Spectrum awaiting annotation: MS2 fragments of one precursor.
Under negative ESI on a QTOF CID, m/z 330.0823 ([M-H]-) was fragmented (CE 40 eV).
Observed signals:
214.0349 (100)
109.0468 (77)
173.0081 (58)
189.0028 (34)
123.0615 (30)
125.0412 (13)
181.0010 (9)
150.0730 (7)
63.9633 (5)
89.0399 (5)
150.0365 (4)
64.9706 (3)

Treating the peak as [M-H]- leaves a neutral of 330.0823 + 1.0073 = 331.0896 Da.
Mass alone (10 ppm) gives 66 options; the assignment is C14H18FNO5S, error +1.8 ppm, RDBE 6.
Major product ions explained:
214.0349 C9H9FNO2S-, loss of C5H8O3
173.0081 C7H6FO2S-, loss of C7H11NO3
109.0468 C7H6F-, loss of C7H11NO5S
89.0399 C7H5-, loss of C7H12FNO5S
63.9633 O2S-, loss of C14H17FNO3
These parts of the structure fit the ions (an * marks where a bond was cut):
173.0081 *S(=O)(=O)c1ccc(C)c(F)c1
109.0468 *c1ccc(C)c(F)c1
89.0399 *c1ccc(C)c(*)c1
Identified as C(=O)(O)C1COC(C)(C)CN1S(=O)(=O)c1ccc(C)c(F)c1 (molecular formula C14H18FNO5S).
